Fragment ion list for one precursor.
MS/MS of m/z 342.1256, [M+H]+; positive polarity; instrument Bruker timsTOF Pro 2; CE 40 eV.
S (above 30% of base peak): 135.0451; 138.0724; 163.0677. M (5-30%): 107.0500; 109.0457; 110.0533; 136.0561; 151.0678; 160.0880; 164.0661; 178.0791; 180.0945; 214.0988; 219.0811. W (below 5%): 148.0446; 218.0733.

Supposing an [M+H]+ ion, M works out to 342.1256 - 1.0073 = 341.1183 Da.
Accurate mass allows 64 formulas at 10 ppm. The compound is C18H16FN3O3 (+2.2 ppm, 12 rings plus double bonds).
Fragment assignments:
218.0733 C11H9FN3O+, loss of C7H8O2
180.0945 C9H11FN3+, loss of C9H6O3
178.0791 C9H9FN3+, loss of C9H8O3
138.0724 C8H9FN+, loss of C10H8N2O3
136.0561 C8H7FN+, loss of C10H10N2O3
110.0533 C7H7F+, loss of C11H10N3O3
109.0457 C7H6F+, loss of C11H11N3O3; fluorobenzyl
Explained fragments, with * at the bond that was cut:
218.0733 *C(*)c1nc(CNc2cc(C)cc(F)c2)no1
138.0724 *CNc1cc(C)cc(F)c1
136.0561 *CNc1cc(C)cc(F)c1
110.0533 *c1cc(C)cc(F)c1
Structure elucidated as Cc1cc(F)cc(NCc2noc(C3COc4ccccc4O3)n2)c1; its formula is C18H16FN3O3.
